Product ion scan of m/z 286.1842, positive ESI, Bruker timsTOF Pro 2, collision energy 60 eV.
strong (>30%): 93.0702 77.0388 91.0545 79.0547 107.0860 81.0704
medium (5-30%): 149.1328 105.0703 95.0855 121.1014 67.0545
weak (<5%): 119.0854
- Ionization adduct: [M+H]+
- Major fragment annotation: 149.1328 C11H17+, 121.1014 C9H13+, 119.0854 C9H11+, 107.0860 C8H11+, 95.0855 C7H11+, 93.0702 C7H9+, 81.0704 C6H9+, 79.0547 C6H7+
- Assignment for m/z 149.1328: C11H17+
- Which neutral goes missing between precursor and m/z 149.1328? C4H11NO2S
- What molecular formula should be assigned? C15H27NO2S
- rdbe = 3
- In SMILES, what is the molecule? O=S(C)(=O)CCN(C)CC12CC3CC(CC(C3)C1)C2
